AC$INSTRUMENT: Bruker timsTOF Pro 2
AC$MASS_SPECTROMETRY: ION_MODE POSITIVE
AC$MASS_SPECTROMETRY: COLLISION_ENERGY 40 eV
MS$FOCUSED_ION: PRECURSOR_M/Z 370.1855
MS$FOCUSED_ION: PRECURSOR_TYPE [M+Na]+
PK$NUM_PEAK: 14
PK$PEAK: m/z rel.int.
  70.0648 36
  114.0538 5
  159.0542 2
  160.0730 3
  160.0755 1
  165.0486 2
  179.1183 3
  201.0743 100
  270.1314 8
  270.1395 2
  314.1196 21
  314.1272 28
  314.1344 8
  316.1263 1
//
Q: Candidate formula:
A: C17H25N5O3
Q: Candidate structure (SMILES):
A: C1CCC1(NC(=O)OC(C)(C)C)c1noc(Cn2nc(C)cc2C)n1
